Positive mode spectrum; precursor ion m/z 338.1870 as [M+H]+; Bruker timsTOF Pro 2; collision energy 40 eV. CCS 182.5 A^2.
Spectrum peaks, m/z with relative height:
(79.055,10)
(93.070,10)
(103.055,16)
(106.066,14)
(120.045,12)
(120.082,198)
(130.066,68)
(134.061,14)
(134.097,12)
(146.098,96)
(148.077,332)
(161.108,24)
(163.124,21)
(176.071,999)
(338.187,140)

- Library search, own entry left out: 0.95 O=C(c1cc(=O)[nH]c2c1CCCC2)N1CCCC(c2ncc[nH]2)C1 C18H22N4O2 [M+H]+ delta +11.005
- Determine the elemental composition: C20H23N3O2
- Peak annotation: 176.071 C10H10NO2+; 148.077 C9H10NO+; 120.082 C8H10N+
- Detected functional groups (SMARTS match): amide, pyridine, piperidine
- What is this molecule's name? 4-[3-(pyridin-2-yl)piperidine-1-carbonyl]-1,2,5,6,7,8-hexahydroquinolin-2-one
- What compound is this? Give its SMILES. O=C(c1cc(=O)[nH]c2c1CCCC2)N1CCCC(c2ccccn2)C1
